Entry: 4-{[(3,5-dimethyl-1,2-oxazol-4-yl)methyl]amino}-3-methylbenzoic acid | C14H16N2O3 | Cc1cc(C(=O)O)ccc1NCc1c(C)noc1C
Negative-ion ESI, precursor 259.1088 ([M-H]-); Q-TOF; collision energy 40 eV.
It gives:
faint at m/z 65.999	94.030 [C5H4NO-]	149.047 [C8H7NO2-]	172.076	213.102 [C13H13N2O-]	215.115.
moderate at m/z 106.066 [C7H8N-]	157.079.
intense at m/z 105.058 [C7H7N-]	199.089.
Ion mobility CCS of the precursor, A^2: 172.7
